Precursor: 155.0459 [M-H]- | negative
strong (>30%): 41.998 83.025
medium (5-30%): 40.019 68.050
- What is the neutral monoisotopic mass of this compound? 156.0535
- Formulas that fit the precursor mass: C4H10F2N2S (-0.6 ppm), C6H8N2O3 (-2.0 ppm)
- Molecular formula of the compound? C6H8N2O3
- Formula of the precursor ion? C6H7N2O3-
- Translate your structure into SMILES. CCn1c(C(=O)O)c[nH]c1=O
- Instrument: Orbitrap ID-X
- CE: 60% (normalized)
